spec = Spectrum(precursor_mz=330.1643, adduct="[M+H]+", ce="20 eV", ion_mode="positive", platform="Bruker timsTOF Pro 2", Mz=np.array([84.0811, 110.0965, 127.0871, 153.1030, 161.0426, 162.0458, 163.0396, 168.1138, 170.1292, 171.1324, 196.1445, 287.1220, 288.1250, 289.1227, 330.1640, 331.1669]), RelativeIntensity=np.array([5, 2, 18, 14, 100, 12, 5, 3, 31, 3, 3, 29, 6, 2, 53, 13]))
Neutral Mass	329.1562
Precursor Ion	C18H24N3OS+
Formula	C18H23N3OS
Smiles	N1(C)CC=C(CNC(=O)NC(C)c2cc3ccccc3s2)CC1
